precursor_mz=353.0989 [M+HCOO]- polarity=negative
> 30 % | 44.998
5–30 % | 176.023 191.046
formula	C14H16N2O6
groups	carboxylic acid, lactam, methoxy, pyridine
smiles	COc1c2n(cc(C(=O)O)c1=O)CC1OCCC(C)N1C2=O
instrument	Orbitrap ID-X
collision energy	NCE 60%
